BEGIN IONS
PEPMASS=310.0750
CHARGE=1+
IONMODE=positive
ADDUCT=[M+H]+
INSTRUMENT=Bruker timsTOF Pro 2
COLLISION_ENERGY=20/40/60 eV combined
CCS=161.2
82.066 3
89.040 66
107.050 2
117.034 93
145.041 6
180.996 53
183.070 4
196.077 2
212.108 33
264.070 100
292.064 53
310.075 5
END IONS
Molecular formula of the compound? C14H15NO5S. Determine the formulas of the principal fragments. 292.064 C14H14NO4S+, 264.070 C13H14NO3S+, 180.996 C8H5O3S+, 117.034 C8H5O+, 89.040 C7H5+. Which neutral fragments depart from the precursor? H2O (water) to 292.064; CH2O2 (formic acid (or H2O + CO)) to 264.070. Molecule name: rac-(3R,4R)-1-(1-benzofuran-7-sulfonyl)-4-methylpyrrolidine-3-carboxylic acid. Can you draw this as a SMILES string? CC1CN(S(=O)(=O)c2cccc3ccoc23)CC1C(=O)O.
